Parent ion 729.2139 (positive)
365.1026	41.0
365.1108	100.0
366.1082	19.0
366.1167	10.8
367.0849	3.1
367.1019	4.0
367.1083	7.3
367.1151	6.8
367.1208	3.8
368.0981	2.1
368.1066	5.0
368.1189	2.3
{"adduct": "[2M+H]+", "formula": "C16H20N4O2S2", "precursor_ion": "C32H41N8O4S4+", "instrument": "Bruker timsTOF Pro 2", "collision_energy": "20 eV", "ccs": "253.9"}
